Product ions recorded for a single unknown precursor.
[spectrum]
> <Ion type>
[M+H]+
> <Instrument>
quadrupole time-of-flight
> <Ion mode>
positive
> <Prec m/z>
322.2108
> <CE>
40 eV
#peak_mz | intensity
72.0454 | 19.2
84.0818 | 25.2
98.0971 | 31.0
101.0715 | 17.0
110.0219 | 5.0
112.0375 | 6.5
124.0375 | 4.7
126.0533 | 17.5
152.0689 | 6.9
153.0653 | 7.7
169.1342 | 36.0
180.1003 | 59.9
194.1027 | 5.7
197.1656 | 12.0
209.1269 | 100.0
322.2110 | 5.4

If [M+H]+ is correct, the neutral compound is 322.2108 - 1.0073 = 321.2035 Da.
Mass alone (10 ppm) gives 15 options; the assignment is C15H26F3N3O, error +2.3 ppm, RDBE 3.
Fragment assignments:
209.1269 C9H16F3N2+, loss of C6H11NO
180.1003 C8H13F3N+, loss of C7H14N2O
169.1342 C9H17N2O+, loss of C6H10F3N
98.0971 C6H12N+, loss of C9H15F3N2O
84.0818 C5H10N+, loss of C10H17F3N2O
Structural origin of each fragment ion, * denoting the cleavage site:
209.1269 *CN1CCN(CC(F)(F)F)CC1(C)C
180.1003 *CCN(CC(*)(C)C)CC(F)(F)F
84.0818 *NC1CCCC1
Spectrum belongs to N-cyclopentyl-2-[2,2-dimethyl-4-(2,2,2-trifluoroethyl)piperazin-1-yl]acetamide (C15H26F3N3O); structure given as C1CCCC1NC(=O)CN1CCN(CC(F)(F)F)CC1(C)C.
